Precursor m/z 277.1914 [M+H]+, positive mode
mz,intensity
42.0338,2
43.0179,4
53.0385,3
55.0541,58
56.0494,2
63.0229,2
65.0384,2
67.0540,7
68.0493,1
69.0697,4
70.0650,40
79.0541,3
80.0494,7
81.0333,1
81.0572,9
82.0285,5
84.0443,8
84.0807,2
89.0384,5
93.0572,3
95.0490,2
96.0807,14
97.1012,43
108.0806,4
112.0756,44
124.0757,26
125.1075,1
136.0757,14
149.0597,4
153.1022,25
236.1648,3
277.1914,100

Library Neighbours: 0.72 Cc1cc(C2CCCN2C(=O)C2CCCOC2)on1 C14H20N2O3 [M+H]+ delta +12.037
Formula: C16H24N2O2
Precursor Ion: C16H25N2O2+
Fragments: 153.1022 C8H13N2O+, 136.0757 C8H10NO+, 124.0757 C7H10NO+, 112.0756 C6H10NO+, 97.1012 C7H13+, 96.0807 C6H10N+, 70.0650 C4H8N+, 55.0541 C4H7+
Smiles: c1(C2CCCN2C(=O)C2CCCCCC2)cc(C)no1
Instrument: Orbitrap ID-X, MSn scans merged into one pseudo-MS2
Collision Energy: stepped or merged NCE 20/30/40/60
